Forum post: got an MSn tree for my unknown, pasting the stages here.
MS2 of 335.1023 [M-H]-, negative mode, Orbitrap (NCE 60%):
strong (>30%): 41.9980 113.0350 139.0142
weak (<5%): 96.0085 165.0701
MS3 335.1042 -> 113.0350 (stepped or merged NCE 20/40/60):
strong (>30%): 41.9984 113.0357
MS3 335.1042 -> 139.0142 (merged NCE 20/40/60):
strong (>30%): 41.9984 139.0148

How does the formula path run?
C19H15N2O4- -(C15H10O2)-> C4H5N2O2-
C19H15N2O4- -(C14H12O)-> C5H3N2O3-
Which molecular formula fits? C19H16N2O4
Identify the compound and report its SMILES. N#CCC(NC(=O)OCC1c2ccccc2-c2ccccc21)C(=O)O
